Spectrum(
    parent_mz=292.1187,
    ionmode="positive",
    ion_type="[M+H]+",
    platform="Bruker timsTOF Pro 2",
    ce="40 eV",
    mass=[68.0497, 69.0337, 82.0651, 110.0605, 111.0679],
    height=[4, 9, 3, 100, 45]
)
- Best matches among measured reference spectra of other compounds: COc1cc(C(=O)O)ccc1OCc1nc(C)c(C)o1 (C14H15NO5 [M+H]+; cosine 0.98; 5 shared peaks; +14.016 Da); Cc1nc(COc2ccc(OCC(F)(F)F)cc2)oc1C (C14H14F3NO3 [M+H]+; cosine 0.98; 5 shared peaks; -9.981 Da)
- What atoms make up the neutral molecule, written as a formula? C15H17NO5
- Formula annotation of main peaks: 111.0679 C6H9NO+, 110.0605 C6H8NO+, 68.0497 C4H6N+
- Fragment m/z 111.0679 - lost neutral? C9H9O4
- Structure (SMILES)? COC(=O)c1ccc(OCc2nc(C)c(C)o2)c(OC)c1
